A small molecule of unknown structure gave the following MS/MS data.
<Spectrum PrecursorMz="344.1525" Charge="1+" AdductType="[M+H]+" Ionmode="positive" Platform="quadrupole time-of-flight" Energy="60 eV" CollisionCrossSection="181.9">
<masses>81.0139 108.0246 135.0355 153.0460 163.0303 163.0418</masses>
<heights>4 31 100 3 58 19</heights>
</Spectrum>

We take [M+H]+, so the intact neutral weighs 344.1525 - 1.0073 = 343.1452 Da.
50 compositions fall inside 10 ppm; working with C17H18FN5O2 (+2.2 ppm; RDBE 11).
Which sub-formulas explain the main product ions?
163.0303 C8H4FN2O+, loss of C9H15N3O
135.0355 C7H4FN2+, loss of C10H15N3O2
Which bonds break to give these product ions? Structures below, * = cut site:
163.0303 *C(=O)c1cc(F)cc2[nH]cnc12
135.0355 *c1cc(F)cc2[nH]cnc12
Record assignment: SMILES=CC(C)c1nc(C2CCCN2C(=O)c2cc(F)cc3[nH]cnc23)no1; formula=C17H18FN5O2
